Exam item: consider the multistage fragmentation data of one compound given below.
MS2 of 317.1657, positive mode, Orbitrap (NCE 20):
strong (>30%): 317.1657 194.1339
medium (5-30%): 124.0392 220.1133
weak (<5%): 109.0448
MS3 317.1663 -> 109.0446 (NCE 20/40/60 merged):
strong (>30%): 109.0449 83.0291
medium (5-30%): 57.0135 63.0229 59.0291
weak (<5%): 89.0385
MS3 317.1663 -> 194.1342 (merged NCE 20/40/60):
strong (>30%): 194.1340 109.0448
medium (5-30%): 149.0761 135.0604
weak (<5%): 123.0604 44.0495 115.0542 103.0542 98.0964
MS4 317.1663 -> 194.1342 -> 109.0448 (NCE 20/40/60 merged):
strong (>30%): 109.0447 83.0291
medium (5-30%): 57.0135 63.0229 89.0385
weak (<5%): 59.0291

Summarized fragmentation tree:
C18H22FN2O2+ -(C11H16N2O2)-> C7H6F+
C18H22FN2O2+ -(C6H5NO2)-> C12H17FN+ -(C5H11N)-> C7H6F+
1. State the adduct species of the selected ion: [M+H]+
2. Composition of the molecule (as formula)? C18H21FN2O2
3. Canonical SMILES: Cc1cc(CC(=O)N2CCCC(c3ccc(F)cc3)CC2)no1
